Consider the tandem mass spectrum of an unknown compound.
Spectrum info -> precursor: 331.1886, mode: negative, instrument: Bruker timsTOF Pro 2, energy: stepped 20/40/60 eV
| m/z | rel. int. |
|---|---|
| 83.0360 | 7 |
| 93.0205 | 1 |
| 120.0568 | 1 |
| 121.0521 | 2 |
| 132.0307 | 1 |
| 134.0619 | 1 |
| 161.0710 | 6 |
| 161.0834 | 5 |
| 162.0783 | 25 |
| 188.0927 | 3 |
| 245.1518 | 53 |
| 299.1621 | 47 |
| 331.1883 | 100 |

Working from [M-H]-: M = 331.1886 + 1.0073 = 332.1959 Da.
24 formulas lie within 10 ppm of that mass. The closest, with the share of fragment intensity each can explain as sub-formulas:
C16H24N6O2 -0.6 ppm, 100%
C15H28N2O6 +3.4 ppm, 95%
C14H29N4O3P -5.6 ppm, 92%
C16H29FN2O2S +7.5 ppm, 96%
C20H28O4 -8.7 ppm, 72%
Scoring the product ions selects C16H24N6O2 (mass error -0.6 ppm, RDBE 8).
Assign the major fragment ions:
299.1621 C15H19N6O-, loss of methanol (CH4O)
245.1518 C12H17N6-, loss of C4H6O2
162.0783 C7H8N5-, loss of C9H15NO2
161.0834 C8H9N4-, loss of C8H14N2O2
Pieces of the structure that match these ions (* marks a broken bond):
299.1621 *CCC(=O)N1CCC(Nc2cc(CC)nc3ncnn23)CC1
245.1518 *N1CCC(Nc2cc(CC)nc3ncnn23)CC1
162.0783 *Nc1cc(CC)nc2ncnn12
The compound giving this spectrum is 1-[4-({5-ethyl-[1,2,4]triazolo[1,5-a]pyrimidin-7-yl}amino)piperidin-1-yl]-3-methoxypropan-1-one, C16H24N6O2, SMILES CCc1cc(NC2CCN(C(=O)CCOC)CC2)n2ncnc2n1.
